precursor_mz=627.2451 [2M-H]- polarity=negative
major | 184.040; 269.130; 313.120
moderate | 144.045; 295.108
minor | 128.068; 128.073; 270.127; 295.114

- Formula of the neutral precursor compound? C17H18N2O4
- Main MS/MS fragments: 313.120 C17H17N2O4-, 295.108 C17H15N2O3-, 269.130 C16H17N2O2-, 184.040 C11H6NO2-, 144.045 C9H6NO-
- Rings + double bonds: 10
- Suggested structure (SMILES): O=C(O)C1CCCCN1C(=O)Cn1ccc(=O)c2ccccc21
- MS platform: Bruker timsTOF Pro 2
- Collision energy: 40 eV
- Collision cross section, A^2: 247.8
